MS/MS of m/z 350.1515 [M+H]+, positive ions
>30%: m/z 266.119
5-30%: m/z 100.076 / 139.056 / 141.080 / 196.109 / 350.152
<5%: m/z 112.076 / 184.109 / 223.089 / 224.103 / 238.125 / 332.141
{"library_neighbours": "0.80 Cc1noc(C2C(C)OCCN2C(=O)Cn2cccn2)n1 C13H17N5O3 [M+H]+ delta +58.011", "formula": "C17H20FN3O4", "precursor_ion": "C17H21FN3O4+", "fragments": "266.119 C14H17FNO3+, 139.056 C8H8FO+, 100.076 C5H10NO+", "diagnostic_ions": "100.076 = methylene-morpholinium", "smiles": "Cc1ccc(F)c(OCC(=O)N2CCOC(C)C2c2nc(C)no2)c1", "instrument": "Bruker timsTOF Pro 2", "collision_energy": "20 eV", "ccs": "178.2"}
